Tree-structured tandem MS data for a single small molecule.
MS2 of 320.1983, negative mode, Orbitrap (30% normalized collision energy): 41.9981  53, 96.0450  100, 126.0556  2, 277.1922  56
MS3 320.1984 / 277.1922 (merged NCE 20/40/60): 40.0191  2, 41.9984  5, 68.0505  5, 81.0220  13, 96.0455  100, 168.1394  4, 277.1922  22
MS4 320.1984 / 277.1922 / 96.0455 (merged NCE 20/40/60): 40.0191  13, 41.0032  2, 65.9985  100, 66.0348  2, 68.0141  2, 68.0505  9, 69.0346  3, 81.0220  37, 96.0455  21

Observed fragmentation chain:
C17H26N3O3-, minus CHNO gives C16H25N2O2-, minus C11H19NO gives C5H6NO-
1. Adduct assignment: [M-H]-
2. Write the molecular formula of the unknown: C17H27N3O3
3. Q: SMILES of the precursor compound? CCn1cc(CNC(=O)CCCC2CCCCC2)c(=O)[nH]c1=O
